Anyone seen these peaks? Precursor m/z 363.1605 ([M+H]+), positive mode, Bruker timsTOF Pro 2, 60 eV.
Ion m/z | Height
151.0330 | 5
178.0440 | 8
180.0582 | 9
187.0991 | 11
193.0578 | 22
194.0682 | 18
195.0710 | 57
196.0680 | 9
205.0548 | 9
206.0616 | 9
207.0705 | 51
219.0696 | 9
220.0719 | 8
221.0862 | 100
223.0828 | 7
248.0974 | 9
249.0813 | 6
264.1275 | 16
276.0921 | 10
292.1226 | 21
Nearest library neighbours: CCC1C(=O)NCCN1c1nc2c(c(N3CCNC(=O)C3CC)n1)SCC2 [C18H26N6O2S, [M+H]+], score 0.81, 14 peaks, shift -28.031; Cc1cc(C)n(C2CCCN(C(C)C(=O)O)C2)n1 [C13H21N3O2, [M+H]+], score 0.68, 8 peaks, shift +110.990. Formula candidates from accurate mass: C13H29ClFN2O4P (-1.5 ppm), C16H22N6O2S (+2.0 ppm), C15H27ClN4O2S (-3.0 ppm), C15H23F5O4 (+4.3 ppm), C13H26N6O2S2 (-7.3 ppm); 84 CHNOPSFCl formulas within 10 ppm. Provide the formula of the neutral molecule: C16H22N6O2S. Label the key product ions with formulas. 292.1226 C13H18N5OS+; 276.0921 C12H14N5OS+; 264.1275 C12H18N5S+; 221.0862 C10H13N4S+; 207.0705 C9H11N4S+; 205.0548 C9H9N4S+; 195.0710 C8H11N4S+; 187.0991 C10H11N4+. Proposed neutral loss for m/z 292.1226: C3H5NO. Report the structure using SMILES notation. CC1C(=O)NCCN1c1nc2c(c(N3CCNC(=O)C3C)n1)SCC2.
